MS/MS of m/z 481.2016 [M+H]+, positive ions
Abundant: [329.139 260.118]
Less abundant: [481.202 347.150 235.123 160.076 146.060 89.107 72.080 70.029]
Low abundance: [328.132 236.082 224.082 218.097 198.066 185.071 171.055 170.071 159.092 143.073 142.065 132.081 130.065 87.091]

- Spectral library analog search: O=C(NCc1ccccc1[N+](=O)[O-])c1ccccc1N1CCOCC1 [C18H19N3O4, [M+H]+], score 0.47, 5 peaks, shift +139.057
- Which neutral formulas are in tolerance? C24H28N6O3S (-0.1 ppm), C25H30F2O7 (-3.4 ppm), C20H36N2O7S2 (-4.3 ppm), C23H33Cl2F3N2O (+4.4 ppm), C24H25FN6O4 (+4.6 ppm); 146 CHNOPSFCl formulas within 5 ppm
- What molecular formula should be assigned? C24H28N6O3S
- Label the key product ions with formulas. 224.082 C13H10N3O+, 171.055 C10H7N2O+, 146.060 C9H8NO+, 89.107 C4H13N2+, 72.080 C4H10N+
- Single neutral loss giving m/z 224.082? C11H19N3O2S
- Predicted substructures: tertiary amine, aniline nitrogen, sulfonamide, benzene ring, indole, pyrimidine
- SMILES: Cc1cc2cc(Oc3ccnc(Nc4cccc(CS(=O)(=O)NCCN(C)C)c4)n3)ccc2[nH]1
- Annotated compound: Sulfatinib
- Instrument: Orbitrap ID-X
- Which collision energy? stepped or merged NCE 20/30/60
